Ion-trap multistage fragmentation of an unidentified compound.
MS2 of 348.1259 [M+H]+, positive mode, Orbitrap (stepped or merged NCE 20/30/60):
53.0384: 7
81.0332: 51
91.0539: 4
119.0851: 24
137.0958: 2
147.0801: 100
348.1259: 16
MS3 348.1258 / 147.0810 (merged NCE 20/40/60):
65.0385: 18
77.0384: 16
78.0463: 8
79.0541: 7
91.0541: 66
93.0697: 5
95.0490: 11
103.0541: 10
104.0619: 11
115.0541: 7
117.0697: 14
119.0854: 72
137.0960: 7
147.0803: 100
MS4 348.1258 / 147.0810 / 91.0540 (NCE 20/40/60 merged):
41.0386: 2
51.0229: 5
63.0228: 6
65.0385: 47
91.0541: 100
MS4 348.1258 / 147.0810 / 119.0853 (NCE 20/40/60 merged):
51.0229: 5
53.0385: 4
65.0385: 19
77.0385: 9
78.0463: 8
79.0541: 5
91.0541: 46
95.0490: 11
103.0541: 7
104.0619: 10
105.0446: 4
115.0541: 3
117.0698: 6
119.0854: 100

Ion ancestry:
C18H22NO4S+, minus C8H11NO3S gives C10H11O+, minus C3H4O gives C7H7+
C18H22NO4S+, minus C8H11NO3S gives C10H11O+, minus CO gives C9H11+
Q: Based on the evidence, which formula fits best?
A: C18H21NO4S
Q: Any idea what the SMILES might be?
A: Cc1cc(C)c(C(=O)N2CC(S(=O)(=O)Cc3ccco3)C2)c(C)c1
